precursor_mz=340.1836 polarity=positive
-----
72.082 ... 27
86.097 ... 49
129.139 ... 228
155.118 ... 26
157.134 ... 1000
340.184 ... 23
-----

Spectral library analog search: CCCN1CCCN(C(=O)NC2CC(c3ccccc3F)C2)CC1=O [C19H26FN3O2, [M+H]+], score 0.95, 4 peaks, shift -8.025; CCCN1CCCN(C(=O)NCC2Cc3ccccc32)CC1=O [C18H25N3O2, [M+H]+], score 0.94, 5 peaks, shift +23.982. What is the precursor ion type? [M+H]+. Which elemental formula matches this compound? C17H23F2N3O2. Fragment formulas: 157.134 C8H17N2O+; 129.139 C7H17N2+; 86.097 C5H12N+. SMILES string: CCCN1CCCN(C(=O)NCc2ccc(C(F)F)cc2)CC1=O. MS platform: Bruker timsTOF Pro 2. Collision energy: 20 eV. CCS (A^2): 177.2.
